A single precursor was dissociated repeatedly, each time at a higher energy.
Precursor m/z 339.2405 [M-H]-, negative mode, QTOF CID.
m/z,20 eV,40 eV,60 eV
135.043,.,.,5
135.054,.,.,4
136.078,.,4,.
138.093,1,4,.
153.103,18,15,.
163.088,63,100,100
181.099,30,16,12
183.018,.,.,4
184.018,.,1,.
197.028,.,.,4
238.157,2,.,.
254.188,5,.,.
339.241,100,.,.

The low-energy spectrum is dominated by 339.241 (C17H31N4O3-), the high-energy spectrum by 163.088 (C9H11N2O-).
Q: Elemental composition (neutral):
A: C17H32N4O3
Q: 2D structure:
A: CCCNC(=O)NC(=O)CNC1(C(=O)N(CC)CC)CCCCC1
